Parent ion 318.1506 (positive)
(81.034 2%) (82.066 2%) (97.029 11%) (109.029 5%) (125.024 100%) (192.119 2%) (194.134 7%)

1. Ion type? [M+H]+
2. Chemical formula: C18H20FNO3
3. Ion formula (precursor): C18H21FNO3+
4. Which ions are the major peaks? 194.134 C12H17FN+; 125.024 C6H5O3+; 97.029 C5H5O2+
5. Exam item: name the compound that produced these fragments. 2-({4-[(3-fluorophenyl)methyl]piperidin-1-yl}methyl)furan-3-carboxylic acid
6. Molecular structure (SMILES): C(c1cccc(F)c1)C1CCN(Cc2occc2C(=O)O)CC1
7. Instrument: Bruker timsTOF Pro 2
8. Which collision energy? 40 eV
9. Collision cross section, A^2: 176.4
